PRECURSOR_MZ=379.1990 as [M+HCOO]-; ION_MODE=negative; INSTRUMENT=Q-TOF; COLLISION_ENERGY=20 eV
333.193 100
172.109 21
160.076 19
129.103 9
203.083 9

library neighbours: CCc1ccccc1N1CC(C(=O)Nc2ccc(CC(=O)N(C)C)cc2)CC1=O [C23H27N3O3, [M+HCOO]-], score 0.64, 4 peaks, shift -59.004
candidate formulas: C17H26N4O3 (+0.9 ppm), C14H27FN4O4 (-2.5 ppm), C11H27N8O2P (+4.0 ppm), C16H31ClN2O3 (-4.6 ppm); 20 CHNOPSFCl formulas within 10 ppm
formula: C17H26N4O3
precursor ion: C18H27N4O5-
smiles: O=C(C)Nc1ccc(CCNC(=O)NCC(=O)NC(C)(C)C)cc1
name: N-tert-butyl-2-({[2-(4-acetamidophenyl)ethyl]carbamoyl}amino)acetamide
